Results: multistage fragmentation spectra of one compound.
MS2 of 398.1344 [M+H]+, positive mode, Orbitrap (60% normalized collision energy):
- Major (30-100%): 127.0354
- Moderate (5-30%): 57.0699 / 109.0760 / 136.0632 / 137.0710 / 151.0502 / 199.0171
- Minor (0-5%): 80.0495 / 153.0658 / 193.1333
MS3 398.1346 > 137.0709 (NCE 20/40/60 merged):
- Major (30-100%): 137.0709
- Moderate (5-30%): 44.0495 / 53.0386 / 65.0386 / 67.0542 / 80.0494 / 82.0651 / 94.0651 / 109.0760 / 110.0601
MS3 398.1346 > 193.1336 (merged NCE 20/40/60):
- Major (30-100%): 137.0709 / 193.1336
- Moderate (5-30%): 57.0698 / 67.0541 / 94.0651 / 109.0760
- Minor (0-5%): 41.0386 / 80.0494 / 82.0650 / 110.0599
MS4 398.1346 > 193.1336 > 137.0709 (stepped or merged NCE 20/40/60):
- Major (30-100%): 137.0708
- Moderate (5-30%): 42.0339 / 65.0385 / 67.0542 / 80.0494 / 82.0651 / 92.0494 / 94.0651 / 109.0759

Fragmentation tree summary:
C18H22F2N3O3S+ -(C11H13F2NO2S)-> C7H9N2O+
C18H22F2N3O3S+ -(C7H5F2NO2S)-> C11H17N2O+ -(C4H8)-> C7H9N2O+
1. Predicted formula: C18H21F2N3O3S
2. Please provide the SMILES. CC(C)CN1CCn2cc(S(=O)(=O)NCc3ccc(F)cc3F)cc2C1=O
